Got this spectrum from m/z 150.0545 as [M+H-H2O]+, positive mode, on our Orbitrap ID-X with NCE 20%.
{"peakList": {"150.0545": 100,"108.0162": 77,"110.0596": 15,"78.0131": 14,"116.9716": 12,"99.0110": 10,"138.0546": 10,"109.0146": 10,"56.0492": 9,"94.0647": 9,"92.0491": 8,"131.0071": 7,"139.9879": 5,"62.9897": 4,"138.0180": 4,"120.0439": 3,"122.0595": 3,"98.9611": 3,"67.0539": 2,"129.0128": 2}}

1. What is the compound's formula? C8H9NO3
2. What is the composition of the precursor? C8H8NO2+
3. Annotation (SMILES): c1(=O)c(C(=O)O)ccc(C)n1C
